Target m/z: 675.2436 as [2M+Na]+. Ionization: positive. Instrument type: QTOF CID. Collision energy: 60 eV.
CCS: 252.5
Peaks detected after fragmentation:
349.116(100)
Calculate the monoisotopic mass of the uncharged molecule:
326.1267
Write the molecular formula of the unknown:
C18H18N2O4
For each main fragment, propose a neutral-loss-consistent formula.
349.116 C18H18N2NaO4+
